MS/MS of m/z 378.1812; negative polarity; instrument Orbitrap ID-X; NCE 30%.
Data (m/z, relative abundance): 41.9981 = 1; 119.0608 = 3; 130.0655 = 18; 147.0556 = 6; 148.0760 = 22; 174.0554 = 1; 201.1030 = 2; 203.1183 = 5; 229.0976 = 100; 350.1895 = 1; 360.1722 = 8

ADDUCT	[M-H]-
FORMULA	C22H25N3O3
SMILES	O=C(NCc1cccc(NC(=O)C2CCC2)c1)NC1c2ccccc2CC1O
